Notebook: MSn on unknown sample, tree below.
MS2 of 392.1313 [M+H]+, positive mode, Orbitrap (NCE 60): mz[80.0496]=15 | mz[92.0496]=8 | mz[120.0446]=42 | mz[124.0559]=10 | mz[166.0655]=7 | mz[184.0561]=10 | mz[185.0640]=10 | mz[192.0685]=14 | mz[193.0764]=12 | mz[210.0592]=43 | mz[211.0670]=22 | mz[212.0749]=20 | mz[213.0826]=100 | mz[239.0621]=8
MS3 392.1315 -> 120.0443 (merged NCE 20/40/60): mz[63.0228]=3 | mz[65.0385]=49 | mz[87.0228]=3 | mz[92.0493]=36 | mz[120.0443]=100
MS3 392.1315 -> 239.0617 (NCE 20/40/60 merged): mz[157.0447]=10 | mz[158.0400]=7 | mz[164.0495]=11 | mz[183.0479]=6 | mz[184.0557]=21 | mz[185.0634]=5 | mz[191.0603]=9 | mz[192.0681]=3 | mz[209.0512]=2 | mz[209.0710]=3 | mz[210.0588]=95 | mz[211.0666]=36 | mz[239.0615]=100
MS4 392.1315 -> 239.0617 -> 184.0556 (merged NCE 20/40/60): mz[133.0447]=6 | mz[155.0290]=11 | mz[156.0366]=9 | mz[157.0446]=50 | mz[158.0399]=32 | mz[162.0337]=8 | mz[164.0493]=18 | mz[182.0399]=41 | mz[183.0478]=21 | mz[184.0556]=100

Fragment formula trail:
C21H16F2N5O+ -(C14H10F2N4)-> C7H6NO+
Formula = C21H15F2N5O
Smiles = Cc1c(F)cccc1NC(=O)c1nnn(-c2ccccc2F)c1-c1ccncc1
